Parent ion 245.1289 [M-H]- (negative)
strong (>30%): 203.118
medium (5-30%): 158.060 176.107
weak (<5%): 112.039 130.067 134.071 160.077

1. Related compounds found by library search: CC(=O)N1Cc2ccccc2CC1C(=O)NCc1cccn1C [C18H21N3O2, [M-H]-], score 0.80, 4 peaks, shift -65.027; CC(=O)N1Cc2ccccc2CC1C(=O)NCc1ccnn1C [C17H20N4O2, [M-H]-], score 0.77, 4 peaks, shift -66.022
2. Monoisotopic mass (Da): 246.1368
3. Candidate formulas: C9H19ClN6 (+0.8 ppm), C9H18F4N2O (+2.6 ppm), C14H18N2O2 (-2.6 ppm); 9 CHNOPSFCl formulas within 10 ppm
4. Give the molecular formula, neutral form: C14H18N2O2
5. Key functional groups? amide; benzene ring
6. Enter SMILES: CC(=O)NC(C)C(=O)NC1CC1c1ccccc1
7. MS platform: Bruker timsTOF Pro 2
8. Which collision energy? 40 eV
9. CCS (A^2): 163.6
